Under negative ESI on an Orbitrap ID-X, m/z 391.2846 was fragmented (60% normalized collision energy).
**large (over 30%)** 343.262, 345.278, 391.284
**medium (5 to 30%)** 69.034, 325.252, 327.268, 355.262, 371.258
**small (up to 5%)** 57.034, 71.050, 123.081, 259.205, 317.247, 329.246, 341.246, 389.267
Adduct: [M-H]-. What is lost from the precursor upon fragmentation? CH2O2 (formic acid (or H2O + CO)) to 345.278. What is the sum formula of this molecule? C24H40O4. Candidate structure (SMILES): CC(CCC(=O)O)C1CCC2C3CCC4CC(O)CCC4(C)C3CC(O)C12C. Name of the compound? Deoxycholic acid. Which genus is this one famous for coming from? Homo.
